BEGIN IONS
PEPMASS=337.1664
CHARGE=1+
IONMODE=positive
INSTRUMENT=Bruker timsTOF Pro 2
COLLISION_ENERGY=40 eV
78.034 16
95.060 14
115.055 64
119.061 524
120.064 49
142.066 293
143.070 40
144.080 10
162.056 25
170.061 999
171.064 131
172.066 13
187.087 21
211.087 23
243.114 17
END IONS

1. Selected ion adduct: [M+H]+
2. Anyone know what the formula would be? C19H20N4O2
3. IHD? 12
4. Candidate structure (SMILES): COC1CC(c2ncc[nH]2)N(C(=O)c2ccc3nccc(C)c3c2)C1
